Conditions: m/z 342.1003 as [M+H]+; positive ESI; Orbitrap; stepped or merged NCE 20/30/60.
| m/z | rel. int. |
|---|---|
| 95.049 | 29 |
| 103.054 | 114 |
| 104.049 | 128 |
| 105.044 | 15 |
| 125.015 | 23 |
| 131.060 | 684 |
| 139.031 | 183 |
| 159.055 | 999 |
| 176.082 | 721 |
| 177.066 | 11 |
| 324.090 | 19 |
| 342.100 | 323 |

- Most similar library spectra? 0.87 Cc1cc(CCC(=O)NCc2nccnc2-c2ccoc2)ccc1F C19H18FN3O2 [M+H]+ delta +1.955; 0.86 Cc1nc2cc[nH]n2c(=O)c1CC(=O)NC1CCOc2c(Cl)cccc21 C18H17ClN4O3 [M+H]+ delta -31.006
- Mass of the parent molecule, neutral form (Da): 341.0931
- What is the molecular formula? C18H16ClN3O2
- Structure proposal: O=C(CCc1cccc(Cl)c1)NCc1nccnc1-c1ccco1
